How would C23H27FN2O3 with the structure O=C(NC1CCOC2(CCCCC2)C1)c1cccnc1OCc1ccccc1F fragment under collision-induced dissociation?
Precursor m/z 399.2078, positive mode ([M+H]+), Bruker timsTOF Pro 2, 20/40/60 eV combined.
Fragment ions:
mz,intensity,formula
230.0622,100,C13H9FNO2+
109.0454,84,C7H6F+
247.0889,62,C13H12FN2O2+
399.2091,19,C23H28FN2O3+
303.1146,17,C16H16FN2O3+
248.0721,10,
153.1280,10,C10H17O+
135.1175,9,
285.1039,7,C16H14FN2O2+
273.1043,6,C15H14FN2O2+
93.0705,6,
107.0861,4,C8H11+
79.0553,3,
381.1982,3,C23H26FN2O2+
83.0296,3,
109.1021,3,C8H13+
81.0708,2,C6H9+
91.0548,2,
